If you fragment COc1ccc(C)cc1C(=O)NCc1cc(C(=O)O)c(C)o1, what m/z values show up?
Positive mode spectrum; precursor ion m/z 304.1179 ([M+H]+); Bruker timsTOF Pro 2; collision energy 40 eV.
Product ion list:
# ProductMz	Intensity	annotation
79.019	8	C5H3O+
91.055	11	C7H7+
93.034	6	C6H5O+
106.042	3	C7H6O+
121.029	82	C7H5O2+
134.037	2	C8H6O2+
139.039	93	C7H7O3+
149.060	100	C9H9O2+
Ion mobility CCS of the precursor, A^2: 176.0
